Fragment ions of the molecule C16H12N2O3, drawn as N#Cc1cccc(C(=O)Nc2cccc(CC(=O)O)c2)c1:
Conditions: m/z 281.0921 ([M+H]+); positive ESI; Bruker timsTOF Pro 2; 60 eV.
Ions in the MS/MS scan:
75.0219 12
102.0339 100
104.0482 6
107.0481 8
130.0287 37
130.0390 19
130.0428 9
140.0506 6
142.0535 6
152.0636 7
165.0672 23
166.0747 7
178.0679 5
180.0844 7
189.0564 9
190.0648 29
Collision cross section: 229.5
